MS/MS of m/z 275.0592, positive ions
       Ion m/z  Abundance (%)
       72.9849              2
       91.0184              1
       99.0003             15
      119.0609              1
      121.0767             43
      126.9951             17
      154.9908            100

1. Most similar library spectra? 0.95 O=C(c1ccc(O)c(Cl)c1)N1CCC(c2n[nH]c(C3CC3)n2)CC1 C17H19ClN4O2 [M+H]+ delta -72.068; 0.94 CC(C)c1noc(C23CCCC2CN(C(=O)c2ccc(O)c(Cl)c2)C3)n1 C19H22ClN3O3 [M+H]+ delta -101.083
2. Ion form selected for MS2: [M+H]+
3. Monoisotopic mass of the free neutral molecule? 274.0509
4. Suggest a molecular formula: C14H11ClN2O2
5. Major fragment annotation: 154.9908 C7H4ClO2+, 126.9951 C6H4ClO+, 121.0767 C7H9N2+
6. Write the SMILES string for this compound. O=C(c1ccc(O)c(Cl)c1)N1CCc2cnccc21
7. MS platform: Bruker timsTOF Pro 2
8. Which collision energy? 40 eV
9. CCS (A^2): 163.8
